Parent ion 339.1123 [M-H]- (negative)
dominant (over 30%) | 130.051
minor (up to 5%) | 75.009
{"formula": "C16H21ClN2O4", "fragments": "130.051 C5H8NO3-", "name": "4-{[1-(4-chlorophenyl)-2-methylpropyl]carbamoyl}morpholine-2-carboxylic acid", "smiles": "C1(C(=O)O)CN(C(=O)NC(c2ccc(Cl)cc2)C(C)C)CCO1", "instrument": "Bruker timsTOF Pro 2", "collision_energy": "60 eV", "ccs": "179.1"}
